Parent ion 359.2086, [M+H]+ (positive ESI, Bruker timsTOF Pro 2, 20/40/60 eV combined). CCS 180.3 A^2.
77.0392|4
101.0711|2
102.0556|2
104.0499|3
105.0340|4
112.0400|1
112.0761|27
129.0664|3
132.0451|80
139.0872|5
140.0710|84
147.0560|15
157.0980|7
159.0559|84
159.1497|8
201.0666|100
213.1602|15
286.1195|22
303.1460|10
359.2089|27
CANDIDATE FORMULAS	C19H26N4O3 (+2.3 ppm), C15H31FO8 (+2.9 ppm), C15H30F3N2O2P (+4.5 ppm), C19H31FO3S (+9.9 ppm); 44 CHNOPSFCl formulas within 10 ppm
FORMULA	C19H26N4O3
PRECURSOR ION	C19H27N4O3+
DIAGNOSTIC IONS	77.0392 = phenyl
SMILES	CCN(CC(=O)NC(C)(C)C)C(=O)CCn1ncc(=O)c2ccccc21
